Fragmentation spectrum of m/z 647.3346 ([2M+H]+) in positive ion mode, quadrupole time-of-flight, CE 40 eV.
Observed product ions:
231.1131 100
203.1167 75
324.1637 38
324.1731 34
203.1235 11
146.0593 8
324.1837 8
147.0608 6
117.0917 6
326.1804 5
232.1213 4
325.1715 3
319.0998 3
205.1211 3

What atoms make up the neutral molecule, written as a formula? C19H21N3O2. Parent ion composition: C38H43N6O4+. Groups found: amide; benzene ring; pyridine. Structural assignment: N(C(=O)C(C)(C)NC(=O)C1CC1c1cccnc1)c1ccccc1.
